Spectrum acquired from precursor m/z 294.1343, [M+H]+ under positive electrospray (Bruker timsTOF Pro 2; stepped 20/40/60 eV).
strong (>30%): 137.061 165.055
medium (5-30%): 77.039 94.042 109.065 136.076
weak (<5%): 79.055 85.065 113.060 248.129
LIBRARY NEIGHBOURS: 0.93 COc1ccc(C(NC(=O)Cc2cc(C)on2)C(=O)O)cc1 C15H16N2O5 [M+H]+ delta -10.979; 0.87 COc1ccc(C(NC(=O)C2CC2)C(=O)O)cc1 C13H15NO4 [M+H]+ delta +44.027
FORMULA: C15H19NO5
FRAGMENTS: 165.055 C9H9O3+, 137.061 C8H9O2+, 136.076 C8H10NO+, 109.065 C7H9O+, 94.042 C6H6O+
DIAGNOSTIC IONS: 77.039 = phenyl
RDBE: 7
GROUPS: carboxylic acid; amide; methoxy; benzene ring
SMILES: O=C(NC(C(=O)O)c1ccc(OC)cc1)C1CCCOC1
